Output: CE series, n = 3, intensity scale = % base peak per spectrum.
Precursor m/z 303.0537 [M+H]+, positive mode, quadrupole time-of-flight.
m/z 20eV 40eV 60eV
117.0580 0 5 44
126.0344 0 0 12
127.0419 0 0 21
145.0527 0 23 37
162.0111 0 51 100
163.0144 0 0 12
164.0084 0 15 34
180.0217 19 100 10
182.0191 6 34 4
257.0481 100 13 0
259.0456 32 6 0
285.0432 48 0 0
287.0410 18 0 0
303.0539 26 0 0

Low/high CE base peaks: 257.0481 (C14H10ClN2O+) / 162.0111 (C9H5ClN+).
Write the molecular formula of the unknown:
C15H11ClN2O3
Identify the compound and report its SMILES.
O=C(O)c1ccc(C(=O)N2CCc3ccc(Cl)cc32)cn1
